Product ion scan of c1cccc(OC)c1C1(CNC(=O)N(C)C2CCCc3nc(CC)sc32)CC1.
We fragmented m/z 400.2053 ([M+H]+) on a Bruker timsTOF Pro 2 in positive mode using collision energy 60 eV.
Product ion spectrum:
# DOMINANT, 30-100%
166.069; 140.054; 111.027; 85.011
# INTERMEDIATE, 5-30%
197.111; 195.096; 181.080; 168.074; 153.052; 152.054; 146.073; 142.069; 132.082; 131.050; 128.055; 105.071; 94.066; 91.055; 77.039; 70.066
Ion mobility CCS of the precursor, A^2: 197.1
